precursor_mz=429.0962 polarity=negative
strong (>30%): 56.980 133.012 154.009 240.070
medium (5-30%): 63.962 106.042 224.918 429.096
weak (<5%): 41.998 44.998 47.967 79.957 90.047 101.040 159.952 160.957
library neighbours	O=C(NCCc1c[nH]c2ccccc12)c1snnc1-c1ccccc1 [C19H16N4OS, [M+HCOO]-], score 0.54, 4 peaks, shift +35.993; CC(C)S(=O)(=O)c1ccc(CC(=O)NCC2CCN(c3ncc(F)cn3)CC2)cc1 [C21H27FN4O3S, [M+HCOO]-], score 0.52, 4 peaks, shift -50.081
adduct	[M-H]-
formula	C21H22N2O4S2
diagnostic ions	41.998 = cyanate
rdbe	12
groups	amide; sulfonamide; benzene ring; morpholine; thiophene
smiles	O=C(NCCc1ccc(S(=O)(=O)N2CCOCC2)cc1)c1cc2ccccc2s1
name	N-{2-[4-(morpholin-4-ylsulfonyl)phenyl]ethyl}-1-benzothiophene-2-carboxamide
instrument	Orbitrap ID-X, MSn scans merged into one pseudo-MS2
collision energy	merged NCE 20/30/40/60
